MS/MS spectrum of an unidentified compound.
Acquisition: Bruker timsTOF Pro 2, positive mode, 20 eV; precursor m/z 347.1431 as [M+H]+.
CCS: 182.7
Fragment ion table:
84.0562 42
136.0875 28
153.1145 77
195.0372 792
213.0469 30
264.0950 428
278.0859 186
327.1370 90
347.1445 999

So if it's [M+H]+, the molecule itself is 347.1431 - 1.0073 = 346.1358 Da.
Taking C16H16F2N6O from the 79 candidates at 10 ppm (+1.3 ppm error, RDBE 11).
Annotated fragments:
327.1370 C16H16FN6O+, loss of hydrogen fluoride (FH)
264.0950 C13H12F2N3O+, loss of C3H5N3
195.0372 C9H5F2N2O+, loss of C7H12N4
84.0562 C3H6N3+, loss of C13H11F2N3O
Substructures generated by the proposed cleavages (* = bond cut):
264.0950 *C1CCCN1C(=O)c1cccc2[nH]c(C(F)F)nc12
195.0372 *C(=O)c1cccc2[nH]c(C(F)F)nc12
84.0562 *c1nncn1C
Compound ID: 2-(difluoromethyl)-4-[2-(4-methyl-4H-1,2,4-triazol-3-yl)pyrrolidine-1-carbonyl]-1H-1,3-benzodiazole; molecular formula C16H16F2N6O; SMILES Cn1cnnc1C1CCCN1C(=O)c1cccc2[nH]c(C(F)F)nc12
